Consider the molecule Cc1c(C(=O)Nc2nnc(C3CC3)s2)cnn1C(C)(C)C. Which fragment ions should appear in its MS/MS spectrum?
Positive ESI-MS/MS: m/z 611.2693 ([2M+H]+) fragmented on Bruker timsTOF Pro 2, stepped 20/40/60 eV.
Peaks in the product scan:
109.0395  315 <C5H5N2O+>; 142.0420  42 <C5H8N3S+>; 165.1023  191 <C9H13N2O+>; 250.0774  189 <C10H12N5OS+>; 306.1381  999 <C14H20N5OS+>
Ion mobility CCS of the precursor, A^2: 255.1
